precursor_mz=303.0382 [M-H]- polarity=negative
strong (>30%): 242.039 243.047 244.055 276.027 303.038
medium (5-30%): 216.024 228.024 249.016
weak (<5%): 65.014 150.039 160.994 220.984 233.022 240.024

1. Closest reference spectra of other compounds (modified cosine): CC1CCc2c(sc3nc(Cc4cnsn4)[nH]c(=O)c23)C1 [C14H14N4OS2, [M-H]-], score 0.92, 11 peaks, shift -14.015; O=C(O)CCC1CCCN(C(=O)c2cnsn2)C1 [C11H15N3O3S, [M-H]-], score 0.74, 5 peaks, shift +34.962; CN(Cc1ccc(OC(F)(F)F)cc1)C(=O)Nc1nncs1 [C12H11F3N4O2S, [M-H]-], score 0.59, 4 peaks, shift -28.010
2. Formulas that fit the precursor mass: C13H12N4OS2 (+0.7 ppm), C9H17FO6S2 (+1.4 ppm), C8H12F4N4S2 (+5.0 ppm), C13H12F3O3P (-7.0 ppm), C9H18ClFN2O2S2 (-9.0 ppm); 74 CHNOPSFCl formulas within 10 ppm
3. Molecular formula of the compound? C13H12N4OS2
4. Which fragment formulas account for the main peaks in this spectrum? 276.027 C12H10N3OS2-
5. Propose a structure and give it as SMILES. O=c1[nH]c(Cc2cnsn2)nc2sc3c(c12)CCCC3
6. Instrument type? Bruker timsTOF Pro 2
7. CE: 20/40/60 eV combined
8. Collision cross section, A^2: 250.7
